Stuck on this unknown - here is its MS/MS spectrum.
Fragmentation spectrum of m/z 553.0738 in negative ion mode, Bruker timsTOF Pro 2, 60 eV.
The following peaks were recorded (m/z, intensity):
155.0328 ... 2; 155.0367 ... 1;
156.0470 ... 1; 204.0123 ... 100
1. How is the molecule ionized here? [2M-H]-
2. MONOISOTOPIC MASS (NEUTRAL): 277.0409
3. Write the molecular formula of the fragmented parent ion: C26H21N2O8S2-
4. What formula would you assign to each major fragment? 204.0123 C10H6NO2S-
5. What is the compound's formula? C13H11NO4S
6. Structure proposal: O=C(O)CCN1c2cccc3cccc(c23)S1(=O)=O
